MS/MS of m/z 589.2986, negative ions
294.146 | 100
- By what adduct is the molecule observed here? [2M-H]-
- Determine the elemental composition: C14H21N3O4
- Report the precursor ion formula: C28H41N6O8-
- Which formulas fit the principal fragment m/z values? 294.146 C14H20N3O4-
- Instrument: Bruker timsTOF Pro 2
- Which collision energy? 40 eV
- CCS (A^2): 234.3
